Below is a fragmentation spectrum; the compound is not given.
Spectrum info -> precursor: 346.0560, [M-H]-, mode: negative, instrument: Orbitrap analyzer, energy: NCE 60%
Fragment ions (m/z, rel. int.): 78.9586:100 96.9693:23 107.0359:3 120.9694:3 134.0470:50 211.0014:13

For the [M-H]- case the neutral comes to 346.0560 + 1.0073 = 347.0633 Da.
Formula: C10H14N5O7P, +0.6 ppm, RDBE 7 (one of 49 candidates at 5 ppm).
Main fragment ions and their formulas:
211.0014 C5H8O7P-, loss of C5H5N5
134.0470 C5H4N5-, loss of C5H9O7P; deprotonated adenine
120.9694 C2H2O4P-, loss of C8H11N5O3
96.9693 H2O4P-, loss of C10H11N5O3; dihydrogen phosphate
78.9586 O3P-, loss of C10H13N5O4; metaphosphate
Taken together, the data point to 3'-Adenylic acid (C10H14N5O7P; Nc1ncnc2c1ncn2C1OC(CO)C(OP(=O)(O)O)C1O).
Note: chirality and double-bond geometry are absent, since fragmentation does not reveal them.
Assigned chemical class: Nucleosides, nucleotides, and analogues > Ribonucleoside 3'-phosphates
